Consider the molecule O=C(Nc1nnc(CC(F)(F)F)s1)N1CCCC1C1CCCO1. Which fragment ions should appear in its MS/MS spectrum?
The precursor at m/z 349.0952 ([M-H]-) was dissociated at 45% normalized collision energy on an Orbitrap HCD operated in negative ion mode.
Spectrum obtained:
41.0140 3
41.9981 8
57.9752 9
123.0170 4
124.9672 7
138.0919 3
140.1074 3
181.9998 13
182.9838 4
187.9729 26
207.9791 7
208.1083 100
223.1193 4
349.0945 14
